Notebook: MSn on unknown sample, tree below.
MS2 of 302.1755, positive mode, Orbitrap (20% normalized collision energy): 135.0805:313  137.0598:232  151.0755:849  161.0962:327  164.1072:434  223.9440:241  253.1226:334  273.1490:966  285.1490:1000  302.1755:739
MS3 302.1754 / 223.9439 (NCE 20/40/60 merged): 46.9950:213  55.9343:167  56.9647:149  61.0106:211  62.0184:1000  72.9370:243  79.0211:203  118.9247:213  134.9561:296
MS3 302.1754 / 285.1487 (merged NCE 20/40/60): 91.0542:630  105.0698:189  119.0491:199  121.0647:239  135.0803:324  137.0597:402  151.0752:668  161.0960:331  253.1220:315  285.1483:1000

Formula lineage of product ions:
C18H24NO3+, minus H3N gives C18H21O3+
Which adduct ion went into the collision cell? [M+H]+. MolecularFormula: C18H23NO3. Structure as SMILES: COC1=CCC2=C(CCNC2Cc2ccc(O)c(OC)c2)C1.
